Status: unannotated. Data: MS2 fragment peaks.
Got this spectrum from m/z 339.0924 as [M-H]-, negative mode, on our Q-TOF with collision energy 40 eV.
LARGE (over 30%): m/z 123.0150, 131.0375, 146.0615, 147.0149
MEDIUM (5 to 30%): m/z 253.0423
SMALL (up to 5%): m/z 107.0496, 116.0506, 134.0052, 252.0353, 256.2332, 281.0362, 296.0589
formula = C17H16N4O2S
groups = amide, methoxy, thioether, benzene ring
smiles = N(C(=O)c1cn(-c2cccc(OC)c2)nn1)c1ccc(SC)cc1
